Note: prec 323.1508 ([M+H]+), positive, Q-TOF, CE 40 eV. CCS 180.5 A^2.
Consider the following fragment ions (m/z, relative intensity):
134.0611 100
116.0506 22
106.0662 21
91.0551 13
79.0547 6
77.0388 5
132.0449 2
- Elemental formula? C18H18N4O2
- SMILES: CNc1ccccc1C(=O)N1CCC(Oc2ccc(C#N)cn2)C1
